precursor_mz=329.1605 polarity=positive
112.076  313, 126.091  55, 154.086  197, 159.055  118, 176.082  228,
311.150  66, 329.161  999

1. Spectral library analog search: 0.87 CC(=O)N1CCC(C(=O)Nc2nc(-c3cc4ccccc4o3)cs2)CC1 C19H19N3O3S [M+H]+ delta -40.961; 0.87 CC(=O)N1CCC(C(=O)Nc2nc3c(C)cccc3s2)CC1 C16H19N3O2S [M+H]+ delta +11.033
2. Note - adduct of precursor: [M+H]+
3. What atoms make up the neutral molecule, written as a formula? C17H20N4O3
4. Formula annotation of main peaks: 311.150 C17H19N4O2+, 176.082 C9H10N3O+, 159.055 C9H7N2O+, 154.086 C8H12NO2+, 112.076 C6H10NO+
5. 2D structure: CC(=O)N1CCC(C(=O)NCc2nccnc2-c2ccco2)CC1
6. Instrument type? Orbitrap ID-X
7. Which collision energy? NCE 20
